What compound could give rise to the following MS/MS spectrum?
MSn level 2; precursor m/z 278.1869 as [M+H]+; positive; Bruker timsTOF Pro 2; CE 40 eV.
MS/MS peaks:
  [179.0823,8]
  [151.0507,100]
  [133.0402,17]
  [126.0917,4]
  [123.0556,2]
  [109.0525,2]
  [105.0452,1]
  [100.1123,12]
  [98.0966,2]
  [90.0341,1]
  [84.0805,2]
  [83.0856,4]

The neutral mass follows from [M+H]+ as 278.1869 - 1.0073 = 277.1796 Da.
Note: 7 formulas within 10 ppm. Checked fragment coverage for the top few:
C8H23N9S -0.3 ppm, 17%
C15H23N3O2 +2.2 ppm, 99%
C10H24ClN7 +5.2 ppm, 22%
C8H20FN9O +7.7 ppm, 15%
The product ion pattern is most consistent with C15H23N3O2 (mass error +2.2 ppm, RDBE 6).
Which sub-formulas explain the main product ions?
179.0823 C9H11N2O2+, loss of C6H13N
151.0507 C7H7N2O2+, loss of C8H17N
133.0402 C7H5N2O+, loss of C8H19NO
126.0917 C7H12NO+, loss of C8H12N2O
100.1123 C6H14N+, loss of C9H10N2O2
83.0856 C6H11+, loss of C9H13N3O2
Note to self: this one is CCOc1cc(CNC(=O)N2CCCC(C)C2)ccn1, C15H23N3O2.
